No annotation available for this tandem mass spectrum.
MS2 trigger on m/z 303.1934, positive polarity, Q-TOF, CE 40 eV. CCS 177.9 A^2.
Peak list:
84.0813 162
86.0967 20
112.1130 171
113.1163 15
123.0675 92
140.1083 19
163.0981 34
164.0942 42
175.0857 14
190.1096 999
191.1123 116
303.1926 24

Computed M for [M+H]+: 303.1934 - 1.0073 = 302.1861
10 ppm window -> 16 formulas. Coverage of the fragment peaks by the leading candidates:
C12H23FN6O2 -1.7 ppm, 89%
C15H22N6O +2.0 ppm, 92%
C13H27N4O2P -3.4 ppm, 89%
C14H27ClN4O -4.0 ppm, 89%
In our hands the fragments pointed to C15H22N6O: +2.0 ppm, RDBE 8.
Going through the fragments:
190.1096 C9H12N5+, loss of C6H11NO
164.0942 C7H10N5+, loss of C8H13NO
112.1130 C7H14N+, loss of C8H9N5O
84.0813 C5H10N+, loss of C10H13N5O; tetrahydropyridinium (piperidine type)
The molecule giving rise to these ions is CCc1cc(NC(C)C(=O)N2CCCCC2)n2ncnc2n1 (C15H22N6O).
